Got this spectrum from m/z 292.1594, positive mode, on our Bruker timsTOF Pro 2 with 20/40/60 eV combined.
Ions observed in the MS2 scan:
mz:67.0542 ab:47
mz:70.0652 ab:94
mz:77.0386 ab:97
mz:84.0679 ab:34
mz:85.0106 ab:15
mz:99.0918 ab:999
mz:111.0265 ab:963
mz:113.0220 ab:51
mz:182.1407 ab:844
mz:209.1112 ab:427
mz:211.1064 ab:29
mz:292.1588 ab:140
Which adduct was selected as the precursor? [M+H]+. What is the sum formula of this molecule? C14H21N5S. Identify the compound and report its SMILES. CC(c1ccsc1)N1CCN(Cc2nncn2C)CC1.
